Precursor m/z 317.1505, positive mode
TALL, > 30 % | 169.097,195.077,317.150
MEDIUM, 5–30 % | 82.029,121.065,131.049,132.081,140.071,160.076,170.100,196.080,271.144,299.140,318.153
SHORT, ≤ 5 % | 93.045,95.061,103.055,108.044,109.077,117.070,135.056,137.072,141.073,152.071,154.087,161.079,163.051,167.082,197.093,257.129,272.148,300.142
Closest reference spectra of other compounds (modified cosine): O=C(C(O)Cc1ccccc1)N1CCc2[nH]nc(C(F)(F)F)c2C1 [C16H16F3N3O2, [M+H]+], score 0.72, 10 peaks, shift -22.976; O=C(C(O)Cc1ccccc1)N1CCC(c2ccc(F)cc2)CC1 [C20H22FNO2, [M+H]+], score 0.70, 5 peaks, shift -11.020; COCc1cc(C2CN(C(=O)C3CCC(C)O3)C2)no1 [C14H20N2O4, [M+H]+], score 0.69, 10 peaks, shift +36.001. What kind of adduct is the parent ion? [M+H]+. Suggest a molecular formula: C17H20N2O4. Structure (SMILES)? C(OC)c1cc(C2CN(C(=O)C(O)Cc3ccccc3)C2)no1. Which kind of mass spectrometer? Bruker timsTOF Pro 2. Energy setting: 20 eV. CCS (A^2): 177.2.
